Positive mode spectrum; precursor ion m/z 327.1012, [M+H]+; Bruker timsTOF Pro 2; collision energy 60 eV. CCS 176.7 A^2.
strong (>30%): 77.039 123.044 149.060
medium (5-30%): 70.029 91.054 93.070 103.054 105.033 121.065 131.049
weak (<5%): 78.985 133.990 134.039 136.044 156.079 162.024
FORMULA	C14H18N2O5S
SMILES	O=C(NCc1ccc2c(c1)OCCO2)N1CCS(=O)(=O)CC1
